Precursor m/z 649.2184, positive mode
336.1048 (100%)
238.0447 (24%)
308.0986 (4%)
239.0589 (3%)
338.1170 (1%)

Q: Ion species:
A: [2M+Na]+
Q: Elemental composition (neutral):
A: C13H14F3N5O
Q: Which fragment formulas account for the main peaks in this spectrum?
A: 336.1048 C13H14F3N5NaO+
Q: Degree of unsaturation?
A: 8
Q: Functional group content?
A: amide, benzene ring, trifluoromethyl
Q: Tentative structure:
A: Cc1nnnn1CC(=O)N(C)Cc1cccc(C(F)(F)F)c1
Q: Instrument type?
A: Bruker timsTOF Pro 2
Q: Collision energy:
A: 20/40/60 eV combined
Q: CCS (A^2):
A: 236.5
